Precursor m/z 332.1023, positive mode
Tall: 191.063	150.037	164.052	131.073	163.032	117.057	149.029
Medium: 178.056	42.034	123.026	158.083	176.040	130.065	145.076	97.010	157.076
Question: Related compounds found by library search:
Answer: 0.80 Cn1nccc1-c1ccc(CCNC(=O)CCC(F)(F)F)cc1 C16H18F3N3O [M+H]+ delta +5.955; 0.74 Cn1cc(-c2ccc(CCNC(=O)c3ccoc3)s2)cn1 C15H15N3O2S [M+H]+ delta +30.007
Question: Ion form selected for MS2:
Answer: [M+H]+
Question: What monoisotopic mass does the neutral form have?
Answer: 331.0966
Question: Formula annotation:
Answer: C14H16F3N3OS
Question: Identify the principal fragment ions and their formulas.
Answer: 191.063 C10H11N2S+; 164.052 C9H10NS+; 163.032 C8H7N2S+; 150.037 C8H8NS+; 149.029 C8H7NS+
Question: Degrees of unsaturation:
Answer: 7
Question: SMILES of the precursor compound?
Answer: Cn1cc(-c2ccc(CCNC(=O)CCC(F)(F)F)s2)cn1
Question: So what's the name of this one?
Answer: 4,4,4-trifluoro-N-{2-[5-(1-methyl-1H-pyrazol-4-yl)thiophen-2-yl]ethyl}butanamide
Question: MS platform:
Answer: Orbitrap ID-X
Question: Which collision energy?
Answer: NCE 60
